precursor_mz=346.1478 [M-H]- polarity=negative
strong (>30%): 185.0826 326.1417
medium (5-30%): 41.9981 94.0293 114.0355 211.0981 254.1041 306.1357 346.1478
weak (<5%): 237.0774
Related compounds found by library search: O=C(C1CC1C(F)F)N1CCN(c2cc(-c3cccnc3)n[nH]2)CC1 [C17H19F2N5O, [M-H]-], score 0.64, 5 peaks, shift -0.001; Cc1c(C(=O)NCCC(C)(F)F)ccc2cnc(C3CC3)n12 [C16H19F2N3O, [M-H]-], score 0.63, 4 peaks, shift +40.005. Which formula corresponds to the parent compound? C17H19F2N5O. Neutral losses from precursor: FH (hydrogen fluoride) to 326.1417. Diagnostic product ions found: 41.9981 = cyanate. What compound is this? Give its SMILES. C=CCC(F)(F)C(=O)N1CCN(c2cc(-c3cccnc3)[nH]n2)CC1. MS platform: Orbitrap ID-X. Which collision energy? NCE 30%.
